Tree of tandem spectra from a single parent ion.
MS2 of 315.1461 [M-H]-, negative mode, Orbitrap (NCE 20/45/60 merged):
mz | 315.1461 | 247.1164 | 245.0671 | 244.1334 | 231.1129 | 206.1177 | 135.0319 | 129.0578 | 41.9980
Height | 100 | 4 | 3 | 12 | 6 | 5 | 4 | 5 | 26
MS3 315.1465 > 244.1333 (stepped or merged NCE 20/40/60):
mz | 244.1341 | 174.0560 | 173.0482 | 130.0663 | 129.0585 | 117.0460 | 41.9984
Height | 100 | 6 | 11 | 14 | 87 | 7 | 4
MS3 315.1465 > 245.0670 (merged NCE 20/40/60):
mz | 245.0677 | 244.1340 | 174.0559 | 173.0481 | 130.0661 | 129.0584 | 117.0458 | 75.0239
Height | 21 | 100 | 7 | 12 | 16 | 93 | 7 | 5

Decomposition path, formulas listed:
C16H19N4O3- -(C5H10)-> C11H9N4O3-
Question: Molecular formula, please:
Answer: C16H20N4O3
Question: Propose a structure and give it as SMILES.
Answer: [nH]1nc(C)c(Nc2ccc(C(=O)OCCCCC)cc2)nc1=O
